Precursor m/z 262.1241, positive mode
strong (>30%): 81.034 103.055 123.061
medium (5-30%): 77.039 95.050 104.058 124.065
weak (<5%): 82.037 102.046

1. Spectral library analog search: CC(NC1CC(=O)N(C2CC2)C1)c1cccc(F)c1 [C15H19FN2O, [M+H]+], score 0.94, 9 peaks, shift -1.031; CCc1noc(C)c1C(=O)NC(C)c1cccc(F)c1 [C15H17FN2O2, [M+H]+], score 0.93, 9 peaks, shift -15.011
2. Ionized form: [M+H]+
3. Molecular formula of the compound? C15H16FNO2
4. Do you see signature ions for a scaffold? 77.039 = phenyl
5. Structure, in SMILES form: c1c(F)cccc1C(C)NC(=O)CCc1ccco1
6. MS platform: Bruker timsTOF Pro 2
7. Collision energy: 40 eV
8. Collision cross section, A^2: 160.1
